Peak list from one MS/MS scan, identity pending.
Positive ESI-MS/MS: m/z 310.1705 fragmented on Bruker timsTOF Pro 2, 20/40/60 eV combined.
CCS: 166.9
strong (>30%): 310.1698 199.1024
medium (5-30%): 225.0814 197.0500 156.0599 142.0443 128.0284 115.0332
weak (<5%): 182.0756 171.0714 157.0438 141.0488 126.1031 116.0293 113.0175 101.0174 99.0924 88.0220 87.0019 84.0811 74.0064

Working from [M+H]+: M = 310.1705 - 1.0073 = 309.1632 Da.
20 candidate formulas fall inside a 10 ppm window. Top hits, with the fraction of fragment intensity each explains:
C11H24FN5O2S -0.8 ppm, 83%
C14H23N5OS +2.9 ppm, 99%
C13H25ClFN3O2 +4.2 ppm, 91%
C12H25FN3O3P +4.7 ppm, 73%
C11H21F2N5O3 +6.4 ppm, 84%
The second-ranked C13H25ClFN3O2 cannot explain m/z 101.0174, whereas C14H23N5OS assigns it as C3H5N2S+.
best_formula=C14H23N5OS ppm_error=+2.9 rdbe=6
Breaking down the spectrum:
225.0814 C9H13N4OS+, loss of C5H11N
199.1024 C8H15N4S+, loss of C6H9NO
197.0500 C7H9N4OS+, loss of C7H15N
156.0599 C6H10N3S+, loss of C8H14N2O
142.0443 C5H8N3S+, loss of C9H16N2O
128.0284 C4H6N3S+, loss of C10H18N2O
101.0174 C3H5N2S+, loss of C11H19N3O
The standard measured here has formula C14H23N5OS and structure n1sc(N2CCCN(C(=O)NCC3CCC3)CC2)nc1C.
